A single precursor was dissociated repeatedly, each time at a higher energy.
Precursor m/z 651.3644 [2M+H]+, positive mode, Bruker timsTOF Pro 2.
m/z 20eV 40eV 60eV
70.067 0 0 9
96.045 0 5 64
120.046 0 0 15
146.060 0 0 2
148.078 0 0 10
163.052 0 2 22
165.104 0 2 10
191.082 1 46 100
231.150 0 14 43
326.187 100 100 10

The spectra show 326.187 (C19H24N3O2+) as the strongest signal at low energy, with 191.082 (C10H11N2O2+) taking its place at high energy.
FORMULA	C19H23N3O2
SMILES	CCCc1ccccc1NC(=O)N1CCC(Oc2cccnc2)C1
